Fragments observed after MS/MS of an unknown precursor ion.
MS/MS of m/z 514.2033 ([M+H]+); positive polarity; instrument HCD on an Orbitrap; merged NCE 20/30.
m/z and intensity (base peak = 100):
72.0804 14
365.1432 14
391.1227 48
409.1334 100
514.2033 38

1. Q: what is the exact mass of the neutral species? 513.1947
2. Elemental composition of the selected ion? C27H28N7O2S+
3. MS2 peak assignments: 391.1227 C21H19N4O2S+, 365.1432 C20H21N4OS+, 72.0804 C4H10N+
4. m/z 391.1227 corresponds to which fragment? C21H19N4O2S+
5. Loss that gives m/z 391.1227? C6H9N3
6. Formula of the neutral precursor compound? C27H27N7O2S
7. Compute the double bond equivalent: 18
8. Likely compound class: Organoheterocyclic compounds > Diazanaphthalenes > Naphthyridines
9. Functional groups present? amide; tertiary amine; benzene ring; pyridine; thiazole
10. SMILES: Cc1cnc(CNC(=O)c2c(=O)c3ccc(N4CCCN(C)CC4)nc3n3c2sc2ccccc23)cn1
